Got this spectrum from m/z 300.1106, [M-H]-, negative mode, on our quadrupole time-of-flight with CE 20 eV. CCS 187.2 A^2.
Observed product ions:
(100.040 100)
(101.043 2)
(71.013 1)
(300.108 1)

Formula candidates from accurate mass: C14H15N5O3 (+1.3 ppm), C11H22ClF2N3S (-4.1 ppm), C12H12FN9 (-7.0 ppm), C9H21FN3O5P (-8.0 ppm), C11H19N5O3S (-9.9 ppm); 32 CHNOPSFCl formulas within 10 ppm. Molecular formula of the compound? C14H15N5O3. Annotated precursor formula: C14H14N5O3-. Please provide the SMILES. C1C(C(=O)O)CN1C(=O)NCc1ccnc(-n2cccn2)c1.
